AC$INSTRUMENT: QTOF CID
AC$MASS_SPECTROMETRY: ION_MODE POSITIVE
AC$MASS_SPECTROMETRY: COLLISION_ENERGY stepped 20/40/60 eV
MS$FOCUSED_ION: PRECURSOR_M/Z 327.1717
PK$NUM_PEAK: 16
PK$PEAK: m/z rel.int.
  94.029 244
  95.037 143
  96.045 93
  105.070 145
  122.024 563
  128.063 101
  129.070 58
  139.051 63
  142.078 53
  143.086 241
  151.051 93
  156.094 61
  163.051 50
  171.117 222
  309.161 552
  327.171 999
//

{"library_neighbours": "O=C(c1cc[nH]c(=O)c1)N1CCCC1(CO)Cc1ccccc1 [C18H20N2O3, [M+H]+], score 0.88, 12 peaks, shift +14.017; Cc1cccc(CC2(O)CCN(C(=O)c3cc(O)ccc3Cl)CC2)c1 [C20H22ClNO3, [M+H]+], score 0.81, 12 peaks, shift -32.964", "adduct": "[M+H]+", "neutral_mass": "326.1630", "formula": "C19H22N2O3", "neutral_losses": "H2O (water) to 309.161", "smiles": "Cc1cccc(CC2(O)CCN(C(=O)c3cc[nH]c(=O)c3)CC2)c1"}
